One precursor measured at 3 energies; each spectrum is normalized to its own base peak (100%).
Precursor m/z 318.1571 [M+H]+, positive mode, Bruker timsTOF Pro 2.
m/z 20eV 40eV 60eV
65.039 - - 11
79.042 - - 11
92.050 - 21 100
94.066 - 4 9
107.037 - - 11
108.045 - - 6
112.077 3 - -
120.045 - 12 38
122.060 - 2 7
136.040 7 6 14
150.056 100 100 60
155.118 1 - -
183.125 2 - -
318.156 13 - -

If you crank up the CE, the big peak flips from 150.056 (C8H8NO2+) to 92.050 (C6H6N+).
- Which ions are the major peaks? 150.056 C8H8NO2+, 136.040 C7H6NO2+, 120.045 C7H6NO+, 107.037 C4H3N4+, 92.050 C6H6N+, 79.042 C5H5N+, 65.039 C5H5+
- What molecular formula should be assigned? C15H19N5O3
- Inferred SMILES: COc1nc(C)ccc1C(=O)N1CC(OC)C(c2c[nH]nn2)C1
- Name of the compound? 2-methoxy-3-[(3S,4S)-3-methoxy-4-(1H-1,2,3-triazol-4-yl)pyrrolidine-1-carbonyl]-6-methylpyridine
